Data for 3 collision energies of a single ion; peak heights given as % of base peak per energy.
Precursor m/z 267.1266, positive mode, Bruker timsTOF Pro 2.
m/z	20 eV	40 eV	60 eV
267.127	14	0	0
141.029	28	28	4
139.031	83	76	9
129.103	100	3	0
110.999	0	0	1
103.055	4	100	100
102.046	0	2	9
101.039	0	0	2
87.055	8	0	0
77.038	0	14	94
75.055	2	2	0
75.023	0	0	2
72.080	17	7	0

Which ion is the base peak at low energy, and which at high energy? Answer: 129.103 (C6H13N2O+) and 103.055 (C8H7+), respectively.
Adduct: [M+H]+
Fragments: 139.031 C8H8Cl+, 129.103 C6H13N2O+, 103.055 C8H7+, 77.038 C6H5+, 72.080 C4H10N+
Formula: C14H19ClN2O
Smiles: CC(c1ccc(Cl)cc1)N(C)C(=O)NCC1CC1
